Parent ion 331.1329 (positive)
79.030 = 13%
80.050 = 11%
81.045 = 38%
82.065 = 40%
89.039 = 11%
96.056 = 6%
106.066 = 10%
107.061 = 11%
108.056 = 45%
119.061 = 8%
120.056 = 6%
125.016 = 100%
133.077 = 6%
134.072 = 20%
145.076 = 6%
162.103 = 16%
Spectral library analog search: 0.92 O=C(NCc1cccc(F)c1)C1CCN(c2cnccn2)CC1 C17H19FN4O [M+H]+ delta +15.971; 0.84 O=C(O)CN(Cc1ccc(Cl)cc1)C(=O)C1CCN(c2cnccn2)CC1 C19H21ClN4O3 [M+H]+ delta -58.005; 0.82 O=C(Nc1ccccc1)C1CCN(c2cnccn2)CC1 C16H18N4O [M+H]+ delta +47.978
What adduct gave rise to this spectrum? [M+H]+
MolecularFormula: C17H19ClN4O
Q: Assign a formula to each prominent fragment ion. 134.072 C7H8N3+, 125.016 C7H6Cl+, 108.056 C5H6N3+, 82.065 C5H8N+, 81.045 C4H5N2+
Can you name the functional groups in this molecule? amide, benzene ring, piperidine, aryl chloride
Putative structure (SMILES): O=C(NCc1ccccc1Cl)C1CCN(c2cnccn2)CC1
Exam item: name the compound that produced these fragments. N-[(2-chlorophenyl)methyl]-1-(pyrazin-2-yl)piperidine-4-carboxamide
MS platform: Bruker timsTOF Pro 2
Energy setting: 60 eV
Collision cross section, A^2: 171.6
